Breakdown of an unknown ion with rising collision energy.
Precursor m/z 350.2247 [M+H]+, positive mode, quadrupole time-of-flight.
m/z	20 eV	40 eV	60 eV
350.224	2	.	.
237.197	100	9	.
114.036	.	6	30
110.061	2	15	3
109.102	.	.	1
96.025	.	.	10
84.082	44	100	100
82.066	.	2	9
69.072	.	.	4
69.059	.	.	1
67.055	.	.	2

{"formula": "C19H28FN3O2", "smiles": "CC1CCCC(CNC(=O)N2CCC(Oc3ncccc3F)CC2)C1"}
